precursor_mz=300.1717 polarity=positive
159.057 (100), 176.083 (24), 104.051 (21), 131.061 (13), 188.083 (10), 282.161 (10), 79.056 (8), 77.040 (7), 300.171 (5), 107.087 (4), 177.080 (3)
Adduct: [M+H]+
Neutral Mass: 299.1634
Candidate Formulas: C11H27Cl2N5 (+0.2 ppm), C17H21N3O2 (+3.5 ppm), C9H25N5O4S (+5.7 ppm), C12H19F2N7 (-8.6 ppm); 22 CHNOPSFCl formulas within 10 ppm
Formula: C17H21N3O2
Precursor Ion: C17H22N3O2+
Rdbe: 9
Groups: amide; alcohol; benzene ring; pyrrolidine; pyrazole
Smiles: Cc1cc(C(=O)N2CCC(O)C23CCCC3)c2n[nH]cc2c1
Instrument: Bruker timsTOF Pro 2
Collision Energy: stepped 20/40/60 eV
Ccs: 171.4
